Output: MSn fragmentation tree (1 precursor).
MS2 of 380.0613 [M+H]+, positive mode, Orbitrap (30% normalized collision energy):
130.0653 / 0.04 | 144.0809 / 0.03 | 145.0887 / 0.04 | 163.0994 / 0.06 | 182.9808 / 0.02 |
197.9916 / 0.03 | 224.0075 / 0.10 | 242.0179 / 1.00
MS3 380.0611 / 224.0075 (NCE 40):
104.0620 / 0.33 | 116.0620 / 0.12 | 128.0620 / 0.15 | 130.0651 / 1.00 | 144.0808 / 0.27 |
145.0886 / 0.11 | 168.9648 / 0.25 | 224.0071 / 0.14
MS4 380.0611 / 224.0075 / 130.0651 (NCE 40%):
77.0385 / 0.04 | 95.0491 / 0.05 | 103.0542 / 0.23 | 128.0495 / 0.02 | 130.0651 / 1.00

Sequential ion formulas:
C16H19BrN3O3+, minus C6H8N2O3 gives C10H11BrN+, minus CH3Br gives C9H8N+
Question: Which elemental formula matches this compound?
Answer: C16H18BrN3O3
Question: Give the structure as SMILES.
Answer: c1(CNC(=O)N2CCOC(c3ccccc3Br)C2)cc(C)no1
